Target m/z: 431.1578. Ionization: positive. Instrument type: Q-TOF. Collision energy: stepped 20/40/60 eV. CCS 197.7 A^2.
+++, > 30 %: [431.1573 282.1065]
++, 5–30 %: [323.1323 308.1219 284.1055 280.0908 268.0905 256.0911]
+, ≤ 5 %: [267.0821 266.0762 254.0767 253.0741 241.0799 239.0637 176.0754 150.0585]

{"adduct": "[M+H]+", "neutral_mass": "430.1497", "formula": "C21H26N4O2S2", "rdbe": "11", "smiles": "c1(C)cc(-c2csc3ncnc(N4CCN(CCS(C)(=O)=O)CC4)c23)ccc1C"}
